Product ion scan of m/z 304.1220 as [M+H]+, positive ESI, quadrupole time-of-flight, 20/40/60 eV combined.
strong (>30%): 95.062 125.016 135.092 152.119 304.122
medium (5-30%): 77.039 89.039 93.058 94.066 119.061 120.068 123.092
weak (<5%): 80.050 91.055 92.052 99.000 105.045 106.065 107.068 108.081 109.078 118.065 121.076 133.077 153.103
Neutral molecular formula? C16H18ClN3O. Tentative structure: Cn1cc(CC2CN(C(=O)Cc3ccc(Cl)cc3)C2)cn1. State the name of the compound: 2-(4-chlorophenyl)-1-{3-[(1-methyl-1H-pyrazol-4-yl)methyl]azetidin-1-yl}ethan-1-one.
